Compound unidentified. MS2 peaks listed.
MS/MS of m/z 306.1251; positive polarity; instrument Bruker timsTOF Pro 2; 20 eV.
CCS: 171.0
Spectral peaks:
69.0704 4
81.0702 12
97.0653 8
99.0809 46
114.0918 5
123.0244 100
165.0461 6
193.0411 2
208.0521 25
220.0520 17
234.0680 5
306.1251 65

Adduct [M+H]+ -> M = 306.1251 - 1.0073 = 305.1178 Da
Accurate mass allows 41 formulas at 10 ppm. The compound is C15H16FN3O3 (+0.8 ppm, 9 rings plus double bonds).
Fragment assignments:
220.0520 C10H7FN3O2+, loss of C5H10O
208.0521 C9H7FN3O2+, loss of C6H10O
165.0461 C8H6FN2O+, loss of C7H11NO2
114.0918 C6H12NO+, loss of C9H5FN2O2
99.0809 C6H11O+, loss of C9H6FN3O2
97.0653 C6H9O+, loss of C9H8FN3O2
81.0702 C6H9+, loss of C9H8FN3O3
Likely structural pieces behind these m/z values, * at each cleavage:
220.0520 *C(*)NC(=O)c1noc(-c2ccc(F)cc2)n1
208.0521 *NC(=O)c1noc(-c2ccc(F)cc2)n1
165.0461 *c1noc(-c2ccc(F)cc2)n1
114.0918 *NC(C)C1CCOC1
Formula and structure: C15H16FN3O3; O=C(NC(C)C1CCOC1)c1noc(-c2ccc(F)cc2)n1
